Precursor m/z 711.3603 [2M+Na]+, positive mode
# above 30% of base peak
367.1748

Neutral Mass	344.1848
Formula	C18H24N4O3
Instrument	Bruker timsTOF Pro 2
Collision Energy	20/40/60 eV combined
Ccs	268.0
